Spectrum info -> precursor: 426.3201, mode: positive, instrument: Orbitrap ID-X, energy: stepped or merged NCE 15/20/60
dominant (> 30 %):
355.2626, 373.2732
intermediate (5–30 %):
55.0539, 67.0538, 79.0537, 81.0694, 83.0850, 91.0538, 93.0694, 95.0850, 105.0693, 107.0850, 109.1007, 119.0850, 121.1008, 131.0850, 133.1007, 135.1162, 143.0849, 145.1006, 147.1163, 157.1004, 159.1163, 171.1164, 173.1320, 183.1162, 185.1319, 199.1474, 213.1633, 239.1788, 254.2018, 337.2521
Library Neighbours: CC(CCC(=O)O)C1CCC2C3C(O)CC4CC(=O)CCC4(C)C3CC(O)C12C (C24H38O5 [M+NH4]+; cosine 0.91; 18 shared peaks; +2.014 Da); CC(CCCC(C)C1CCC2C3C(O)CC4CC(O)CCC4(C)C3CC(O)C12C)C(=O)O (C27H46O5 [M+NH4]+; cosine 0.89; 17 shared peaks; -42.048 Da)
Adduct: [M+NH4]+
Formula: C24H40O5
Precursor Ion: C24H44NO5+
Fragments: 373.2732 C24H37O3+; 355.2626 C24H35O2+; 145.1006 C11H13+
Name: cholic acid
Smiles: C1(O)CC2C(C(O)CC3CC(O)CCC32C)C2CCC(C(C)CCC(=O)O)C12C
